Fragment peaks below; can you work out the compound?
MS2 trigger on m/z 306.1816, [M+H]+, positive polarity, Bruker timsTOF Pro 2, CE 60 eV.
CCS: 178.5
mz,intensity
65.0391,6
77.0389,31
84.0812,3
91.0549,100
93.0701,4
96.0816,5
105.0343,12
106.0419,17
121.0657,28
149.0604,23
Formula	C16H23N3O3
Smiles	COc1cc(C(=O)NC2CCN(CC(N)=O)CC2)ccc1C
